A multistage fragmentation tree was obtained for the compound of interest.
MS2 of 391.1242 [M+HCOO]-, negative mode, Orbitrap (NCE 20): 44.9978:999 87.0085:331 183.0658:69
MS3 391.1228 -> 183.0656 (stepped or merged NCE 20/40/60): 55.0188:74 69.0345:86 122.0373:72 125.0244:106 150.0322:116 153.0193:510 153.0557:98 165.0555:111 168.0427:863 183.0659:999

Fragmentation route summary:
C16H23O11- -(C7H12O7)-> C9H11O4-
{"formula": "C15H22O9", "smiles": "COc1cc(COC2OC(CO)C(O)C(O)C2O)cc(OC)c1O"}
